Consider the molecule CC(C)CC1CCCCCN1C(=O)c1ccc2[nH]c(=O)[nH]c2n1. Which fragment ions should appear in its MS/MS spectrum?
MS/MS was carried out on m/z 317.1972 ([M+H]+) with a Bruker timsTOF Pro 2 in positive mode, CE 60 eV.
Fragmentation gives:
minor	162.030 80.014
moderate	152.046 107.024 106.041 79.030
major	134.035
